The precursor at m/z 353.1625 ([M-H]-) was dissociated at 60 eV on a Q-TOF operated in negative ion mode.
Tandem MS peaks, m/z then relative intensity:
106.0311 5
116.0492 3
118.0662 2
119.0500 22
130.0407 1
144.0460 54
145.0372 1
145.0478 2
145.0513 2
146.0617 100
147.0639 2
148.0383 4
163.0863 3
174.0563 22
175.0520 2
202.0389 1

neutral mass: 354.1692
precursor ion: C19H21N4O3-
fragments: 174.0563 C10H8NO2-, 146.0617 C9H8NO-, 144.0460 C9H6NO-
formula: C19H22N4O3
rdbe: 11
groups: lactam; urea; benzene ring; pyridine
smiles: Cc1ccc(CN(C)C(=O)NC(C)c2ccc3c(c2)NC(=O)CO3)nc1
